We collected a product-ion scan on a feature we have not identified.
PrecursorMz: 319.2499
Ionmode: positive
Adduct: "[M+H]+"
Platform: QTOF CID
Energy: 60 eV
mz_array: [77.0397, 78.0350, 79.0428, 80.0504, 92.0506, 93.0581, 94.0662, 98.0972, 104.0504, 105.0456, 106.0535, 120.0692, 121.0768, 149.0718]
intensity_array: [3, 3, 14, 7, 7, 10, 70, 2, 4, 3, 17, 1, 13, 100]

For [M+H]+ the neutral molecule weighs 319.2499 - 1.0073 = 318.2426.
Neutral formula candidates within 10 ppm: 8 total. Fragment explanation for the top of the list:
C15H31FN4O2 -1.5 ppm, 5%
C18H30N4O +2.1 ppm, 89%
C16H35N2O2P -3.1 ppm, 43%
C11H27FN10 +6.9 ppm, 42%
Given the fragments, C18H30N4O is the most plausible formula (+2.1 ppm; RDBE 6).
Fragment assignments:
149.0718 C8H9N2O+, loss of C10H22N2
121.0768 C7H9N2+, loss of C11H22N2O
106.0535 C6H6N2+, loss of C12H25N2O
94.0662 C6H8N+, loss of C12H23N3O
79.0428 C5H5N+, loss of C13H26N3O
Verdict: CC(C)CN(C(=O)c1ccc(N(C)C)nc1)C1CCN(C)CC1 (formula C18H30N4O).
